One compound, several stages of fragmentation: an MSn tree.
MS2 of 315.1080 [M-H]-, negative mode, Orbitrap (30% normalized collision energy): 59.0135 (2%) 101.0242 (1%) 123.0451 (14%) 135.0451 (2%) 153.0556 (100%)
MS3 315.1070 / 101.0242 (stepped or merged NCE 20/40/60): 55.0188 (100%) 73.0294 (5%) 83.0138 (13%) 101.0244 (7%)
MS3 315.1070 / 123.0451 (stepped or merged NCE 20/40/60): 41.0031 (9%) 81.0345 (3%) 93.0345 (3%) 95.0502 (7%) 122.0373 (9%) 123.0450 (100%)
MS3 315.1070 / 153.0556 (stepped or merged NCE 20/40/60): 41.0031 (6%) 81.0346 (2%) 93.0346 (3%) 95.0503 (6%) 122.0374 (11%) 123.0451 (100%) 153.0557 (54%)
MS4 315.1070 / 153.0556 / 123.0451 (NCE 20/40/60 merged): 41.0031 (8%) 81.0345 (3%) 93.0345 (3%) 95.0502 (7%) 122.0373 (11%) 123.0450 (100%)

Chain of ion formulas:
C14H19O8-, minus C10H14O5 gives C4H5O3-
C14H19O8-, minus C7H12O6 gives C7H7O2-
C14H19O8-, minus C6H10O5 gives C8H9O3-, minus CH2O gives C7H7O2-
{"formula": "C14H20O8", "np_class": "Shikimates and Phenylpropanoids > Phenylethanoids (C6-C2)", "name": "2-Hydroxy-4-(2-hydroxyethyl)phenyl-beta-D-glucopyranoside", "smiles": "OCCc1ccc(OC2OC(CO)C(O)C(O)C2O)c(O)c1"}
